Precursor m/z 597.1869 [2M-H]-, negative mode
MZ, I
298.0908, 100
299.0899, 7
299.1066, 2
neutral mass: 299.0969
formula: C14H15F2NO4
precursor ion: C28H29F4N2O8-
instrument: Bruker timsTOF Pro 2
collision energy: 20 eV
ccs: 227.9
